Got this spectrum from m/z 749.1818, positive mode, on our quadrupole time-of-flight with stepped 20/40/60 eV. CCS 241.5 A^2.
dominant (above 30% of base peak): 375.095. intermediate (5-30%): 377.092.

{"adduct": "[2M+H]+", "neutral_mass": "374.0871", "formula": "C17H18N4O2S2", "groups": "thioether, thiophene, pyrimidine", "smiles": "Cc1nc(SCc2cc(=O)n(C)c(=O)n2C)c2c3c(sc2n1)CCC3"}
